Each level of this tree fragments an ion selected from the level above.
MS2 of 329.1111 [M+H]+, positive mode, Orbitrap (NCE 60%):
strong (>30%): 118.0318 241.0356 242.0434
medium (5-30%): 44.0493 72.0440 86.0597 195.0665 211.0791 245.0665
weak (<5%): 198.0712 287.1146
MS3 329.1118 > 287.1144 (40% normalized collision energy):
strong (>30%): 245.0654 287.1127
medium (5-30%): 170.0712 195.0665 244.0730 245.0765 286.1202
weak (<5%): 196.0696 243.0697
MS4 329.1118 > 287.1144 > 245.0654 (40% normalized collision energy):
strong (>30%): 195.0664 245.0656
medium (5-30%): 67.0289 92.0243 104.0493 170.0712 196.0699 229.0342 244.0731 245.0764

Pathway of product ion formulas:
C18H18FN2OS+ -(CNO)-> C17H18FNS+
1. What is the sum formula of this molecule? C18H17FN2OS
2. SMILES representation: C(CNC(C)=O)Sc1c(-c2ccc(F)cc2)[nH]c2ccccc12
